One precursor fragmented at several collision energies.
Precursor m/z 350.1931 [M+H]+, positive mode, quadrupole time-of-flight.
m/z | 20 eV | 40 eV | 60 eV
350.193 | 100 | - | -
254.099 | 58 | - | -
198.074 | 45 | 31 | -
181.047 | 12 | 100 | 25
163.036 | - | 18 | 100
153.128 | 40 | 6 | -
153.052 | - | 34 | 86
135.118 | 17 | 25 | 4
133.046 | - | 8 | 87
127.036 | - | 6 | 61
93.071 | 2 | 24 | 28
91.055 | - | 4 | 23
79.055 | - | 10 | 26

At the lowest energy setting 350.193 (C20H26F2NO2+) is the base peak; at the highest, 163.036 (C10H5F2+) is.
{"fragments": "254.099 C13H14F2NO2+, 198.074 C10H10F2NO+, 181.047 C10H7F2O+, 163.036 C10H5F2+, 153.128 C10H17O+, 153.052 C9H7F2+, 127.036 C7H5F2+, 91.055 C7H7+", "formula": "C20H25F2NO2", "smiles": "C1(c2ccc(F)cc2F)CC1C(=O)NC1CCOC2(CCCCC2)C1"}
